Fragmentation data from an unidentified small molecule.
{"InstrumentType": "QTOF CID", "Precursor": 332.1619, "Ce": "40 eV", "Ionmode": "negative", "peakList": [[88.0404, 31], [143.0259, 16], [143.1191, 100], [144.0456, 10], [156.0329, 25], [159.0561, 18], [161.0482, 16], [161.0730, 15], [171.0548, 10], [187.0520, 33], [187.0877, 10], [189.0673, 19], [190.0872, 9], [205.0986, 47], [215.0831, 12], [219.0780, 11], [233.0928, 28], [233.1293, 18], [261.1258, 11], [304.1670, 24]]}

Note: [M-H]- assumed; M = 332.1619 + 1.0073 = 333.1692 Da.
Accurate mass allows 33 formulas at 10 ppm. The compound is C17H23N3O4 (+1.0 ppm, 8 rings plus double bonds).
Sub-formulas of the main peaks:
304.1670 C16H22N3O3-, loss of carbon monoxide (CO)
233.0928 C12H13N2O3-, loss of C5H9NO
205.0986 C11H13N2O2-, loss of C6H9NO2
187.0520 C10H7N2O2-, loss of C7H15NO2
156.0329 C9H4N2O-, loss of C8H18NO3
143.1191 C7H15N2O-, loss of C10H7NO3
88.0404 C3H6NO2-, loss of C14H16N2O2
The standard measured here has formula C17H23N3O4 and structure C1(C)Oc2c(cccc2C(=O)N(C)CC(=O)NC(C)(C)C)NC1=O.
Caveat: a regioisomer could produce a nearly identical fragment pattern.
